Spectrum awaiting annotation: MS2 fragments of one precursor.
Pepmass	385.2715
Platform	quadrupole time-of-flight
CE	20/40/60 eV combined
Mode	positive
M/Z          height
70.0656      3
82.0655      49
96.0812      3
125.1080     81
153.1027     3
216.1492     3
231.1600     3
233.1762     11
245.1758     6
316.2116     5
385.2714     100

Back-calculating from [M+H]+, 385.2715 - 1.0073 yields a neutral mass of 384.2642 Da.
Formula: C21H32N6O, +1.2 ppm, RDBE 9 (one of 29 candidates at 10 ppm).
Fragment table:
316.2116 C17H26N5O+, loss of C4H7N
245.1758 C14H21N4+, loss of C7H12N2O
233.1762 C13H21N4+, loss of C8H12N2O
125.1080 C7H13N2+, loss of C14H20N4O
82.0655 C5H8N+, loss of C16H25N5O
Cleaved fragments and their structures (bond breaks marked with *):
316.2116 *c1ccnc(C2CCN(C(=O)C3CN4CCCN3CC4)CC2)n1
233.1762 *N1CCC(c2nccc(N3CCCC3)n2)CC1
125.1080 *C1CN2CCCN1CC2
82.0655 *C1CCN(*)CC1
Taken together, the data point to O=C(C1CN2CCCN1CC2)N1CCC(c2nccc(N3CCCC3)n2)CC1 (C21H32N6O).
